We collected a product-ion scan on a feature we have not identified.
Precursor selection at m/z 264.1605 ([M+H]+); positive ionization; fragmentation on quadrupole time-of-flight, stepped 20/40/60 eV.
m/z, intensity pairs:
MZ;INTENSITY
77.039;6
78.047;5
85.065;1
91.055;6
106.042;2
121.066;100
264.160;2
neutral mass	263.1521
diagnostic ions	121.066 = methoxybenzyl; 91.055 = benzyl/tropylium; 77.039 = phenyl
formula	C15H21NO3
rdbe	6
groups	amide; methoxy; benzene ring
smiles	COc1ccc(CN(C)C(=O)C2OCCC2C)cc1
